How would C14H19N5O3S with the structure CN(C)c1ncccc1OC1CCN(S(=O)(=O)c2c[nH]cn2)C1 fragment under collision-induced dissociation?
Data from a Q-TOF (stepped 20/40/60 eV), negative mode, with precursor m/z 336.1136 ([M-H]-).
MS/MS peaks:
137.072/999 C7H9N2O-
336.115/395 C14H18N5O3S-
198.035/226 C7H8N3O2S-
129.985/124
82.018/84
122.049/76
66.023/23 C3H2N2-
93.047/21 C5H5N2-
Collision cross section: 178.1
